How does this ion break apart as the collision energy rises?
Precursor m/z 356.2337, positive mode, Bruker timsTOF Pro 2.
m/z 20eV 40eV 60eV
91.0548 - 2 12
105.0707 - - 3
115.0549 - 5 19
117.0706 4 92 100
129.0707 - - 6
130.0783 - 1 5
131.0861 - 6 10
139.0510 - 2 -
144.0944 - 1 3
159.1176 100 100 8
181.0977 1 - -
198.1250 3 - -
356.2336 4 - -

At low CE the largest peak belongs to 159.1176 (C12H15+); by high CE, 117.0706 (C9H9+) is largest.
{"adduct": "[M+H]+", "fragments": "159.1176 C12H15+; 131.0861 C10H11+; 117.0706 C9H9+; 115.0549 C9H7+; 91.0548 C7H7+", "formula": "C21H29N3O2", "smiles": "CC(C)c1noc(CCCC(=O)NC2c3ccccc3CCC2(C)C)n1"}
